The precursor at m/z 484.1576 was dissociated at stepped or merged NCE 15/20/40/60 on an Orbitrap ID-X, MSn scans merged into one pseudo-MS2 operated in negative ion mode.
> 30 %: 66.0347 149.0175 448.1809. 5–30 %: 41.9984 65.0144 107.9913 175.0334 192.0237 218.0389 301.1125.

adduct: [M+Cl]-
formula: C24H27N5O2S
groups: amide; lactam; tertiary amine; benzene ring; thiophene; pyrazole
smiles: N1(C2CCN(Cc3ccccc3)C2=O)CCCN(C(=O)c2cc(-c3cccs3)[nH]n2)CC1
name: 1-BENZYL-3-{4-[3-(THIOPHEN-2-YL)-1H-PYRAZOLE-5-CARBONYL]-1,4-DIAZEPAN-1-YL}PYRROLIDIN-2-ONE
